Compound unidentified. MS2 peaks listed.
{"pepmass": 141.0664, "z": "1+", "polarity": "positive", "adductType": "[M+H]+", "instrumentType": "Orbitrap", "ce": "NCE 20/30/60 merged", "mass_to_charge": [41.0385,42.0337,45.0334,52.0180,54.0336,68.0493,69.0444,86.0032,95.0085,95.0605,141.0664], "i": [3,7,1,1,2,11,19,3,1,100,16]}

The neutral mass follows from [M+H]+ as 141.0664 - 1.0073 = 140.0591 Da.
There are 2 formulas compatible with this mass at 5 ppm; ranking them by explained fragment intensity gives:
C6H8N2O2 +3.9 ppm, 97%
C3H9FN2O3 -4.3 ppm, 1%
Only C6H8N2O2 explains m/z 95.0605, assigning it to C5H7N2+; C3H9FN2O3 does not.
Fragment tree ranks C6H8N2O2 first (+3.9 ppm, RDBE 4).
What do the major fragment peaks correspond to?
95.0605 C5H7N2+, loss of formic acid (or H2O + CO) (CH2O2)
69.0444 C3H5N2+, loss of C3H4O2
Substructures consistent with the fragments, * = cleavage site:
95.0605 *C(C)n1cccn1
69.0444 *n1cccn1
Conclusion: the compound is CC(C(=O)O)n1cccn1, formula C6H8N2O2.
